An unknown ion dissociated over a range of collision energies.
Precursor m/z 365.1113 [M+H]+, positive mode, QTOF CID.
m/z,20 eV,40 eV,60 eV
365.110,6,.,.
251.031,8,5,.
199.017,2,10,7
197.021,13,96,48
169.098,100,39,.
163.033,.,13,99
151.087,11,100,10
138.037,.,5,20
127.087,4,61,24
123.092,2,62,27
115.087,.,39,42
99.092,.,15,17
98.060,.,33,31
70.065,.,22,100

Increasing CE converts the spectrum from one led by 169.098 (C8H13N2O2+) to one led by 70.065 (C4H8N+).
What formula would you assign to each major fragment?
197.021 C8H9N2S2+, 169.098 C8H13N2O2+, 163.033 C8H7N2S+, 151.087 C8H11N2O+, 138.037 C7H8NS+, 127.087 C6H11N2O+, 123.092 C7H11N2+, 115.087 C5H11N2O+
Formula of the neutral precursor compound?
C16H20N4O2S2
Which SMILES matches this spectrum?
Cc1sc2ncnc(SCCC(=O)NC3CCCNC3=O)c2c1C
Name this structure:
3-({5,6-dimethylthieno[2,3-d]pyrimidin-4-yl}sulfanyl)-N-(2-oxopiperidin-3-yl)propanamide
